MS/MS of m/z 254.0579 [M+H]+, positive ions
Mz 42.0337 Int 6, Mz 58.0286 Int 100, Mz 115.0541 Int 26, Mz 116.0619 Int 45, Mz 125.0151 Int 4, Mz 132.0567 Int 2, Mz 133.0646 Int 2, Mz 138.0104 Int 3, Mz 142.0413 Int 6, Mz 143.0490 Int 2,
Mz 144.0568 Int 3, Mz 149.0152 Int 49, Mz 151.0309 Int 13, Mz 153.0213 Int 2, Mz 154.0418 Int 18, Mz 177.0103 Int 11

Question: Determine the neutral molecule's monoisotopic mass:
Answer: 253.0506
Question: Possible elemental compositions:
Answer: C12H12ClNO3 (+0.2 ppm), C7H9F2N3O5 (-1.6 ppm), C10H8FN3O4 (+2.9 ppm), C6H13ClN5O2P (+4.3 ppm); 13 CHNOPSFCl formulas within 5 ppm
Question: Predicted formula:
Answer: C12H12ClNO3
Question: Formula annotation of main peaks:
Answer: 154.0418 C8H9ClN+; 149.0152 C9H6Cl+; 116.0619 C9H8+; 115.0541 C9H7+; 58.0286 C2H4NO+
Question: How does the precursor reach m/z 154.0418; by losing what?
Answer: C4H4O3
Question: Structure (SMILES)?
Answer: CN1C(=O)CC(C(=O)O)C1c1cccc(Cl)c1
Question: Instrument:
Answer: Orbitrap ID-X
Question: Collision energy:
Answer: NCE 60
